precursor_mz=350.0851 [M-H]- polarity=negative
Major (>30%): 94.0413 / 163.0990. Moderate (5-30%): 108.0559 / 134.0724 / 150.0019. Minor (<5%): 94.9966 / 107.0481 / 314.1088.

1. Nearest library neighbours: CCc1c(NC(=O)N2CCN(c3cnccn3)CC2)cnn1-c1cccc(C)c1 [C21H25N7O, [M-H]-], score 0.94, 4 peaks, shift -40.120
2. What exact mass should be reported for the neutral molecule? 351.0921
3. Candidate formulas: C15H18ClN5OS (+0.9 ppm), C12H16ClF6N3 (-3.8 ppm), C8H14F5N7OS (+6.6 ppm); 99 CHNOPSFCl formulas within 10 ppm
4. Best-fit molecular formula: C15H18ClN5OS
5. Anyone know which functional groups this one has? urea; piperazine; thiophene; aryl chloride
6. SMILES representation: O=C(NCCc1ccc(Cl)s1)N1CCN(c2cnccn2)CC1
7. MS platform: Bruker timsTOF Pro 2
8. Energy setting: 40 eV
9. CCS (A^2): 185.8
